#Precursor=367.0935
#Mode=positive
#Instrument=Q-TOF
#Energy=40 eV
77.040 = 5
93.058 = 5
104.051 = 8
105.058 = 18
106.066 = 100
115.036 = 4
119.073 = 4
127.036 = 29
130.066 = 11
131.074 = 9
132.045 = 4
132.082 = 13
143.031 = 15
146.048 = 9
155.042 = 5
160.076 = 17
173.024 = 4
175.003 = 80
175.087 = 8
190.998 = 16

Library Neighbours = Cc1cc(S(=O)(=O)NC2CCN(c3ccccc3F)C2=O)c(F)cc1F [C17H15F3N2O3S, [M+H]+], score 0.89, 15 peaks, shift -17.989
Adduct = [M+H]+
Neutral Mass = 366.0850
Formula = C17H16F2N2O3S
Fragments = 190.998 C7H5F2O2S+, 175.003 C7H5F2OS+, 132.045 C8H6NO+, 127.036 C7H5F2+, 119.073 C8H9N+, 115.036 C6H5F2+
Rdbe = 10
Smiles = Cc1cc(F)c(S(=O)(=O)NC2CCN(c3ccccc3)C2=O)cc1F
